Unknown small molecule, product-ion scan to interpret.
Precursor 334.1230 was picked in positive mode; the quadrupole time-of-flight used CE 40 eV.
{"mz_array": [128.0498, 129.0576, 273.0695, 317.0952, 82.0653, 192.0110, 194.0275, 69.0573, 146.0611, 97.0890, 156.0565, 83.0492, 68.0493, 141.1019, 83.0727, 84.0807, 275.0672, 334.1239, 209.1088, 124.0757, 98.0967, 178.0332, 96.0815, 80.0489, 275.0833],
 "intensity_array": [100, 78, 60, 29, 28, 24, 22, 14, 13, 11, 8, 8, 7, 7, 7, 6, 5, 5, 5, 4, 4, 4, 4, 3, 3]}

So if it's [M+H]+, the molecule itself is 334.1230 - 1.0073 = 333.1157 Da.
Mass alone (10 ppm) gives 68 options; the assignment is C16H19N3O3S, error +3.0 ppm, RDBE 9.
Explained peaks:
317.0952 C16H17N2O3S+, loss of ammonia (H3N)
273.0695 C14H13N2O2S+, loss of C2H7NO
129.0576 C9H7N+, loss of C7H13N2O3S
128.0498 C9H6N+, loss of C7H14N2O3S
82.0653 C5H8N+, loss of C11H12N2O3S
Which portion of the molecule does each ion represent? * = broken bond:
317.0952 *C(=O)CC1CCN(S(=O)(=O)c2cccc3ccncc23)CC1
273.0695 *C1CCN(S(=O)(=O)c2cccc3ccncc23)CC1
129.0576 *c1cccc2ccncc12
128.0498 *c1cccc2ccncc12
Matched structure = 2-[1-(isoquinoline-8-sulfonyl)piperidin-4-yl]acetamide, C16H19N3O3S, C(N)(=O)CC1CCN(S(=O)(=O)c2cccc3ccncc23)CC1
